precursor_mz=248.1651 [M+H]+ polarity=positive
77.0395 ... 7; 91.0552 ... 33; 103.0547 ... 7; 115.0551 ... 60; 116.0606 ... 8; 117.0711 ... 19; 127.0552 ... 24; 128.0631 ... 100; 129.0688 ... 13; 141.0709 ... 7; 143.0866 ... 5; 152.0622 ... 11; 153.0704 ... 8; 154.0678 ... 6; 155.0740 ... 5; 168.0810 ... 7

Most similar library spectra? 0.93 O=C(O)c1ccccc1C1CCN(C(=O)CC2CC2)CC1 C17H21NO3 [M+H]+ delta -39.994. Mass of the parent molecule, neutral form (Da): 247.1572. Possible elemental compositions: C12H22FNO3 (-2.2 ppm), C15H21NO2 (+2.4 ppm), C8H18FN7O (+8.6 ppm); 5 CHNOPSFCl formulas within 10 ppm. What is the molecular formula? C15H21NO2. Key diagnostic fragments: 91.0552 = benzyl/tropylium; 77.0395 = phenyl. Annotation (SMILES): CCCN1CCC(c2ccccc2C(=O)O)CC1. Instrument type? Bruker timsTOF Pro 2. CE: 60 eV. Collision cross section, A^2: 155.9.
